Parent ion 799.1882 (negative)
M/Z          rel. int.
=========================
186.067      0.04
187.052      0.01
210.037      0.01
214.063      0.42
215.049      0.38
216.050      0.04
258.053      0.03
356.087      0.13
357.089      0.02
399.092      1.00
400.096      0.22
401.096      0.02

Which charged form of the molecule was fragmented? [2M-H]-. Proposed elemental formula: C19H14F2N4O4. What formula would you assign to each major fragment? 258.053 C12H8N3O4-, 186.067 C10H8N3O-. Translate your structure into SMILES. O=C(Nc1ccc(-c2noc(=O)[nH]2)cc1)C1CC(=O)N(c2ccc(F)cc2F)C1. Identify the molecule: 1-(2,4-difluorophenyl)-5-oxo-N-[4-(5-oxo-4,5-dihydro-1,2,4-oxadiazol-3-yl)phenyl]pyrrolidine-3-carboxamide. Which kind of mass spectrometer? Bruker timsTOF Pro 2. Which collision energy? 60 eV. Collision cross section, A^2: 279.1.
